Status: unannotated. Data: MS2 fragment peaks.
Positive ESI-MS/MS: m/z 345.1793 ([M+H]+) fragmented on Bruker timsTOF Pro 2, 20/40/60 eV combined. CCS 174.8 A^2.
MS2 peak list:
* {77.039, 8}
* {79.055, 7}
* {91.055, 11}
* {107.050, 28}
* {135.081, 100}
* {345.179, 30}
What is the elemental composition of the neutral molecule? C17H23F3N2O2
What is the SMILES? CCOc1cccc(CN2CC(NC(C)=O)CCC2C(F)(F)F)c1
Assigned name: N-{1-[(3-ethoxyphenyl)methyl]-6-(trifluoromethyl)piperidin-3-yl}acetamide
